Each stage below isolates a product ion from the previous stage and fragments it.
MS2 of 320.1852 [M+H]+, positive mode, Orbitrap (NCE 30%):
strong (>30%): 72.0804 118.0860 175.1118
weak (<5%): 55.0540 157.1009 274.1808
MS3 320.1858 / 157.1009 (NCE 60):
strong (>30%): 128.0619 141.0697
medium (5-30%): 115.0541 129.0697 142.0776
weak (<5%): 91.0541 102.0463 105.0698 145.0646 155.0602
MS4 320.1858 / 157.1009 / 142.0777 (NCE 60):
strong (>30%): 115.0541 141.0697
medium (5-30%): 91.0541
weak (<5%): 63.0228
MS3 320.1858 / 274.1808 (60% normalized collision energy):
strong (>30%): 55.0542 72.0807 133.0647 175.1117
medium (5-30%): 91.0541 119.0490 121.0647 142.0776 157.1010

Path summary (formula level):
C18H26NO4+, minus C6H13NO4 gives C12H13+, minus CH3 gives C11H10+
C18H26NO4+, minus CH2O2 gives C17H24NO2+
Provide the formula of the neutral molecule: C18H25NO4. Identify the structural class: Carboxylic acids and derivatives. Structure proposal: CC(C)C(NC(=O)Cc1ccc2c(c1)CCC(C)(C)O2)C(=O)O.
